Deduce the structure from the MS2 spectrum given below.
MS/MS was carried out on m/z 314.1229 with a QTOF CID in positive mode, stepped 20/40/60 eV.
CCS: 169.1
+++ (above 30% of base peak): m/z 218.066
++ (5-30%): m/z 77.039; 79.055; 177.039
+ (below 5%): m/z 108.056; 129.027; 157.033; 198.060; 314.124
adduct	[M+H]+
neutral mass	313.1150
fragments	218.066 C7H7F3N5+
formula	C13H14F3N5O
rdbe	8
groups	alcohol; pyrimidine; trifluoromethyl
smiles	c1(NC2C=CC(CO)C2)cc(C)nc2nc(C(F)(F)F)nn12
